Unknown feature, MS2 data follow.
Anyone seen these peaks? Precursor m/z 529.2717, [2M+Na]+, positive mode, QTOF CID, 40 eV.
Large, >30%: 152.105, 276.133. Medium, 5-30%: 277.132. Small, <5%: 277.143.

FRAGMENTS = 276.133 C12H19N3NaO3+, 152.105 C7H15NNaO+
FORMULA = C12H19N3O3
SMILES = CN(CC1CCCC1O)C(=O)NCc1ccon1
